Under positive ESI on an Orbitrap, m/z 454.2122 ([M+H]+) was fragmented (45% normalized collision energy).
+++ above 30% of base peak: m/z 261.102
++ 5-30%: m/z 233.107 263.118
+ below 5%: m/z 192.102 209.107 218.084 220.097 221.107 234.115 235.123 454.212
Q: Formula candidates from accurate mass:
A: C17H33Cl2F4N5 (0.0 ppm), C21H37Cl2NO5 (+0.1 ppm), C15H34F2N3O8P (-0.5 ppm), C28H27N3O3 (-0.7 ppm); 77 CHNOPSFCl formulas within 5 ppm
Q: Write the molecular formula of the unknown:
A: C28H27N3O3
Q: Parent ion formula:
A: C28H28N3O3+
Q: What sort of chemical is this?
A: Substituted pyrroles
Q: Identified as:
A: SIS3 free base
Q: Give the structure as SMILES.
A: COc1cc2c(cc1OC)CN(C(=O)C=Cc1c(-c3ccccc3)n(C)c3ncccc13)CC2
